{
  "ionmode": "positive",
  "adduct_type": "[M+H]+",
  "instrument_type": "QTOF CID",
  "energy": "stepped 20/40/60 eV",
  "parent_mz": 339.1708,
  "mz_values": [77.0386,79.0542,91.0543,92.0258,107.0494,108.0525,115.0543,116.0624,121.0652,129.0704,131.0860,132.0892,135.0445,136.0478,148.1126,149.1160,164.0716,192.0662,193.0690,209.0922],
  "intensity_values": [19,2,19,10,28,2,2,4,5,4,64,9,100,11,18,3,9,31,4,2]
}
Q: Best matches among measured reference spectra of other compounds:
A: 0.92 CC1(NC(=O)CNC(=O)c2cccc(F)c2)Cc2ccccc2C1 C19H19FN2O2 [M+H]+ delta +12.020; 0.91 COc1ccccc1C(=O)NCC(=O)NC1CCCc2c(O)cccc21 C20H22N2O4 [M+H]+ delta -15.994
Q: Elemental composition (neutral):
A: C20H22N2O3
Q: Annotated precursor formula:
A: C20H23N2O3+
Q: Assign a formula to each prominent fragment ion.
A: 192.0662 C10H10NO3+, 135.0445 C8H7O2+, 131.0860 C10H11+, 107.0494 C7H7O+, 91.0543 C7H7+
Q: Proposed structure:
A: COc1cccc(C(=O)NCC(=O)NC2(C)Cc3ccccc3C2)c1
